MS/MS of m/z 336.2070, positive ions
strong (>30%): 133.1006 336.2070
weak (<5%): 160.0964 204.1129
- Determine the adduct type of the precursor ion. [M+H]+
- Which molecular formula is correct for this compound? C21H25N3O
- Main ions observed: 204.1129 C11H14N3O+, 133.1006 C10H13+
- RDBE: 11
- SMILES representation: CC(=O)NCCc1nc2ccccc2n1Cc1c(C)cc(C)cc1C
- Instrument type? Orbitrap ID-X
- Energy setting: NCE 20
